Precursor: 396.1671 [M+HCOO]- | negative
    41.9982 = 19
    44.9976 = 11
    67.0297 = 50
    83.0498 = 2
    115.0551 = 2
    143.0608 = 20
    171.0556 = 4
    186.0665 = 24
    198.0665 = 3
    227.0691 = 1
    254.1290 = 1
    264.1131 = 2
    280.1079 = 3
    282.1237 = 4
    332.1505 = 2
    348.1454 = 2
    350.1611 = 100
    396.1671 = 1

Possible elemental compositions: C11H22F5N5O2 (-1.3 ppm), C19H21N5O2 (-1.8 ppm), C14H21F4N5O (+1.9 ppm); 20 CHNOPSFCl formulas within 5 ppm. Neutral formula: C19H21N5O2. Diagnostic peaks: 41.9982 = cyanate. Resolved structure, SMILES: O=C(NC1CC(Cn2cccn2)CC1O)c1cccc(-c2ccn[nH]2)c1. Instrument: Orbitrap ID-X, MSn scans merged into one pseudo-MS2. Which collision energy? merged NCE 15/20/40/60.
